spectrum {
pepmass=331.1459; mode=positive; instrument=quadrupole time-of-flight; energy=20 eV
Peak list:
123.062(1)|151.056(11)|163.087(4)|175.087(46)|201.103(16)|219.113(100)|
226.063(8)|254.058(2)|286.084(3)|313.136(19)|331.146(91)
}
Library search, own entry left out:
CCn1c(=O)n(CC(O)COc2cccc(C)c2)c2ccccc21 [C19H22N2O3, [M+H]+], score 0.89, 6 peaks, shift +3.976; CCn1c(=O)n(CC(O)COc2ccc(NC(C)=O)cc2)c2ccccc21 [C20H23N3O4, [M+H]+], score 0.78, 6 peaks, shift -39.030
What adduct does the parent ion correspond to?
[M+H]+
Monoisotopic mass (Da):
330.1380
Formula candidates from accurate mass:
C11H25ClFN4O2P (-0.4 ppm), C18H19FN2O3 (+2.0 ppm), C13H20ClFN6O (+4.6 ppm), C12H20FN6O2P (+5.1 ppm); 58 CHNOPSFCl formulas within 10 ppm
Which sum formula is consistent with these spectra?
C18H19FN2O3
Assigned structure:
CCn1c(=O)n(CC(O)COc2ccc(F)cc2)c2ccccc21
